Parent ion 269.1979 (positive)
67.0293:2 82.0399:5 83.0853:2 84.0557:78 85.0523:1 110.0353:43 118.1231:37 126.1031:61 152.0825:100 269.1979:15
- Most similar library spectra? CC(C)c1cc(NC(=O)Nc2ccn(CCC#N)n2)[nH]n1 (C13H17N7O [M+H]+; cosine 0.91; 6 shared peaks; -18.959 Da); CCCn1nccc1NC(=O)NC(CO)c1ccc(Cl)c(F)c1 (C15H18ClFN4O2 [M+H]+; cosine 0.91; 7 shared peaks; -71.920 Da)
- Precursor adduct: [M+H]+
- Which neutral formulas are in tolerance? C10H25FN4O3 (-1.7 ppm), C13H24N4O2 (+2.6 ppm), C8H25ClN8 (+5.8 ppm)
- Neutral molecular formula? C13H24N4O2
- What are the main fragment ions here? 152.0825 C7H10N3O+, 126.1031 C6H12N3+, 84.0557 C3H6N3+
- Structure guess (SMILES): CCCn1nccc1NC(=O)NC(CO)C(C)(C)C
- Instrument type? Bruker timsTOF Pro 2
- Collision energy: 20/40/60 eV combined
- CCS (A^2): 165.8
